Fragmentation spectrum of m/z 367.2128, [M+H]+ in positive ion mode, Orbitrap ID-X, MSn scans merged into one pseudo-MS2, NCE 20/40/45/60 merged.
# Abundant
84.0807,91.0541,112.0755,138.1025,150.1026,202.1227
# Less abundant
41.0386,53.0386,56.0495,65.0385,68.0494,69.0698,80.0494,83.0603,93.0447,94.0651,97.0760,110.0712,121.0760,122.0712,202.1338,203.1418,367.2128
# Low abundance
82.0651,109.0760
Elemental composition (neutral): C21H26N4O2
Product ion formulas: 202.1227 C13H16NO+, 150.1026 C8H12N3+, 138.1025 C7H12N3+, 121.0760 C7H9N2+, 112.0755 C6H10NO+, 110.0712 C5H8N3+, 91.0541 C7H7+, 84.0807 C5H10N+
Identify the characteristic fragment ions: 91.0541 = benzyl/tropylium, 84.0807 = tetrahydropyridinium (piperidine type)
Which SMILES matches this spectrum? Cn1nc2c(c1NC(=O)C1CCCN(C(=O)Cc3ccccc3)C1)CCC2
